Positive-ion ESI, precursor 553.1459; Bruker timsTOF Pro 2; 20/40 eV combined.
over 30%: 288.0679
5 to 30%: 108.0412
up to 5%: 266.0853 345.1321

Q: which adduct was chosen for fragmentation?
[2M+Na]+
What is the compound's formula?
C13H15NO3S
Please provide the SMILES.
c1cccc2c1C(C(=O)N(C)CCC(=O)O)CS2
